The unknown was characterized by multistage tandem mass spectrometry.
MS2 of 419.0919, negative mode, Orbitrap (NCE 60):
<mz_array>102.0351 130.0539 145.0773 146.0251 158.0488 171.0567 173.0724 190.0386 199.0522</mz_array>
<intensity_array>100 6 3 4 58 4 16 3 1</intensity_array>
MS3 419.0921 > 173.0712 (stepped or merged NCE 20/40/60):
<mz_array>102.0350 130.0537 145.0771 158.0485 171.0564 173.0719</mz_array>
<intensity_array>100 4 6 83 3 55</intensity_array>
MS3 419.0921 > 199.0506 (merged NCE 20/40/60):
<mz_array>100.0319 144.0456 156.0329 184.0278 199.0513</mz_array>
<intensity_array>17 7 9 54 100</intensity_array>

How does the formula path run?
C22H16ClN4O3- -(C12H7ClN2O2)-> C10H9N2O-
C22H16ClN4O3- -(C11H9ClN2O)-> C11H7N2O2-
Q: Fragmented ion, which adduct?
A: [M-H]-
Q: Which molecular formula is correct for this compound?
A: C22H17ClN4O3
Q: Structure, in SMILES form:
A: Cn1nc(CC(=O)Nc2ccc(Oc3ccncc3)c(Cl)c2)c2ccccc2c1=O
